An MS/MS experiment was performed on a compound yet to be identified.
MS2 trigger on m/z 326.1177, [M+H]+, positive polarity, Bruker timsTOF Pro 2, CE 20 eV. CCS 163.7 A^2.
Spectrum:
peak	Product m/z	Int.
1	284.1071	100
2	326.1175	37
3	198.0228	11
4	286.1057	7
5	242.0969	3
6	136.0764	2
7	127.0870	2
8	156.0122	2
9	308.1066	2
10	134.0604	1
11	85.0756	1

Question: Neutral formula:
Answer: C14H19N3O4S
Question: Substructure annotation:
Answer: amide, sulfonamide, benzene ring, piperazine
Question: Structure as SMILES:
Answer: C1CN(S(=O)(=O)c2ccc(NC(C)=O)cc2)CCN1C(C)=O
